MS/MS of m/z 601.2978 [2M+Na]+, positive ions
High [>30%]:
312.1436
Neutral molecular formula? C14H19N5O2. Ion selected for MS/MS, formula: C28H38N10NaO4+. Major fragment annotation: 312.1436 C14H19N5NaO2+. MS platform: Bruker timsTOF Pro 2. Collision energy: 20/40/60 eV combined. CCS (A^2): 245.8.
